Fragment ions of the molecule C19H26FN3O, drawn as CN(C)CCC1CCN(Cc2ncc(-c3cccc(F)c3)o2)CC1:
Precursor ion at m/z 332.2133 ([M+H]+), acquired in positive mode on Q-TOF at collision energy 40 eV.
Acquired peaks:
287.155 (168) C17H20FN2O+; 176.051 (999) C10H7FNO+; 169.170 (267) C10H21N2+; 140.144 (31) C9H18N+; 126.128 (359) C8H16N+; 124.112 (910) C8H14N+; 121.045 (858); 98.096 (62) C6H12N+; 96.081 (474) C6H10N+
CCS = 181.1
